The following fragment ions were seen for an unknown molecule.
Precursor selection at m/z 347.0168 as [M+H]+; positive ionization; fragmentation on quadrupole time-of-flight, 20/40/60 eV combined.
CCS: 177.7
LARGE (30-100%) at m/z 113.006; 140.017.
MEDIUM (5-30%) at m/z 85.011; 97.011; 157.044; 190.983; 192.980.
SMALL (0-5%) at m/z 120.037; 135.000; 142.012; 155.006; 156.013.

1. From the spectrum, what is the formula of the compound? C14H13Cl2FN2OS
2. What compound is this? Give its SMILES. CC(NCc1cc(C(N)=O)cs1)c1cc(F)c(Cl)cc1Cl
